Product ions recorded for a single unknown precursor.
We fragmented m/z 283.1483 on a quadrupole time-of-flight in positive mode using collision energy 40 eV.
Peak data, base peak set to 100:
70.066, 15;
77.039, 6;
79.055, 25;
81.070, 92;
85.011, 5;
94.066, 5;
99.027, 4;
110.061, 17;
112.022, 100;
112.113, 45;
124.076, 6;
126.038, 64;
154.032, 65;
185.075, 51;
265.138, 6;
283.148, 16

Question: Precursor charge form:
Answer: [M+H]+
Question: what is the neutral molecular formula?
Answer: C14H22N2O2S
Question: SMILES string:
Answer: Cc1ncsc1CCC(=O)N(C)C1CCC(O)CC1
